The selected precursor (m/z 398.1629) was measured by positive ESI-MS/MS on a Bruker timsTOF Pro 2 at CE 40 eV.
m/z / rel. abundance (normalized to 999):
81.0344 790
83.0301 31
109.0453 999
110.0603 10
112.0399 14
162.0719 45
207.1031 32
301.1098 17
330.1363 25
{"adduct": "[M+H]+", "formula": "C20H20FN5O3", "fragments": "207.1031 C10H12FN4+, 109.0453 C7H6F+", "smiles": "Cc1c(NC(=O)C2CC(=O)N(Cc3ccco3)C2)nnn1Cc1ccccc1F"}
